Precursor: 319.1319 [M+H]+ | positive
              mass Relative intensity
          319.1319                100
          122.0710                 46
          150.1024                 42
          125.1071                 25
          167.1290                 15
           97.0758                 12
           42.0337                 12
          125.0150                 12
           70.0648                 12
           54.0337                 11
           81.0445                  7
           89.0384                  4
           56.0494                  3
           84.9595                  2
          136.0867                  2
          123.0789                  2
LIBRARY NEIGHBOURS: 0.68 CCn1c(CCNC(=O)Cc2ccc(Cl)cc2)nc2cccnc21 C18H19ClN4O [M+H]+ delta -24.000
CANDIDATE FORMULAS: C16H19ClN4O (-0.4 ppm), C14H23FN2OS2 (+3.3 ppm), C15H23ClO5 (+3.8 ppm); 27 CHNOPSFCl formulas within 5 ppm
FORMULA: C16H19ClN4O
DIAGNOSTIC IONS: 125.0150 = chlorobenzyl
GROUPS: amide, benzene ring, pyrazole, aryl chloride
SMILES: CCn1nc(C)c(C=NNC(=O)Cc2ccc(Cl)cc2)c1C
INSTRUMENT: Orbitrap ID-X, MSn scans merged into one pseudo-MS2
COLLISION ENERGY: NCE 20/40/45/60 merged
